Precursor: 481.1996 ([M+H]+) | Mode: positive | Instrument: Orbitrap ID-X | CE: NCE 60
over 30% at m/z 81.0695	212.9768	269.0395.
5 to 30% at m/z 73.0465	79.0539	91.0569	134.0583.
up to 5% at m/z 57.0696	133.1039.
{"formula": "C22H37BrN4OSi", "smiles": "C1CC(O[Si](C)(C)C(C)(C)C)CCC1n1cc(Br)c2cnc(NCCCC)nc21"}
